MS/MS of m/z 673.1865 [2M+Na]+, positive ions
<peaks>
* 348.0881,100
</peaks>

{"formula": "C15H19NO5S", "instrument": "Bruker timsTOF Pro 2", "collision_energy": "40 eV", "ccs": "287.3"}
